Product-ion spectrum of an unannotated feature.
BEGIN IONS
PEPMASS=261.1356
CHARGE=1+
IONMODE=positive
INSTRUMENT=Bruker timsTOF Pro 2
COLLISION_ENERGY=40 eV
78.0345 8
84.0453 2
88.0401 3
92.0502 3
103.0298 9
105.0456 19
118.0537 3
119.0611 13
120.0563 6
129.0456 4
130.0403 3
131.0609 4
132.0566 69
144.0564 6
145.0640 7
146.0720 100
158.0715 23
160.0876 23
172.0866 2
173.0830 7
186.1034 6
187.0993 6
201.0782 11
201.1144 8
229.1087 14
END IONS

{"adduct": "[M+H]+", "formula": "C13H16N4O2", "smiles": "COC(=O)N1CCCN(c2ncccc2C#N)CC1"}
